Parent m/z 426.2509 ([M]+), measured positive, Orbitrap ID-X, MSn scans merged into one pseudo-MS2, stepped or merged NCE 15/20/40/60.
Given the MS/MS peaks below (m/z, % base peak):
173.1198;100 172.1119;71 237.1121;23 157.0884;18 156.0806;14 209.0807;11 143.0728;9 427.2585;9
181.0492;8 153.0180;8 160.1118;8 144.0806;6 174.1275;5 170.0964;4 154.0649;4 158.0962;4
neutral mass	426.2519
precursor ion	C25H34N2O4+
fragments	237.1121 C13H17O4+; 173.1198 C12H15N+; 172.1119 C12H14N+
formula	C25H34N2O4
groups	amide, aniline nitrogen, benzene ring
smiles	CCOc1cc(C(=O)NCCc2ccc3c(c2)CCCN3C)cc(OCC)c1OCC
